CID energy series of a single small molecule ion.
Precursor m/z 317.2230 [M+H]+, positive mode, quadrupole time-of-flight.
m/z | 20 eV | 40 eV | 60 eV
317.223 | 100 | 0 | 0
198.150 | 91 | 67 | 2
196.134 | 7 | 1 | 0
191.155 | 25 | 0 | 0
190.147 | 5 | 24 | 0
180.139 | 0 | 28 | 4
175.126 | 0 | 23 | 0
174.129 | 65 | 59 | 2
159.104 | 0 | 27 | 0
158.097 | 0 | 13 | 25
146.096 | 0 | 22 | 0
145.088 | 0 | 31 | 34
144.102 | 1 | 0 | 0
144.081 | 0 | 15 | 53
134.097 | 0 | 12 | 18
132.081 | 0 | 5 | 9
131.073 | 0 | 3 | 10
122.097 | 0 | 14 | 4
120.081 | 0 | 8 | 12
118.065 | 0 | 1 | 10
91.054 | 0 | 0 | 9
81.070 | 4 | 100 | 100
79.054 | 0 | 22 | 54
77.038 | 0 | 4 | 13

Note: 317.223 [C19H29N2O2+] is the top peak at low CE, replaced by 81.070 [C6H9+] once the energy is high.
{"fragments": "198.150 C11H20NO2+, 191.155 C12H19N2+, 190.147 C12H18N2+, 180.139 C11H18NO+, 174.129 C12H16N+, 159.104 C11H13N+, 158.097 C11H12N+, 146.096 C10H12N+", "formula": "C19H28N2O2", "smiles": "CCC1CN(C)c2ccccc2CN1C(=O)C1CCC(O)CC1"}
